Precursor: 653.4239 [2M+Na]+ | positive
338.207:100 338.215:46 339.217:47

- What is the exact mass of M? 315.2171
- Molecular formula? C16H25N7
- Instrument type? Bruker timsTOF Pro 2
- Energy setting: 60 eV
- CCS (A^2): 237.8
